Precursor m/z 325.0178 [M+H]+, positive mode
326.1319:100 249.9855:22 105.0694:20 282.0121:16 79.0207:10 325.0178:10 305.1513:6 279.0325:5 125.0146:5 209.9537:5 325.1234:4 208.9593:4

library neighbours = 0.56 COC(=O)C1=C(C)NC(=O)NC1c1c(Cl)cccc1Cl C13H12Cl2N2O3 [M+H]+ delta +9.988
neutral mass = 324.0110
formula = C13H13BrN2O3
fragments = 282.0121 C12H13BrNO2+; 249.9855 C11H9BrNO+; 209.9537 C8H5BrNO+
neutral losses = CHNO (isocyanic acid) to 282.0121
class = Pyrimidines and pyrimidine derivatives
smiles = COC(=O)C1=C(C)NC(=O)NC1c1ccc(Br)cc1
instrument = Orbitrap ID-X
collision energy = NCE 20
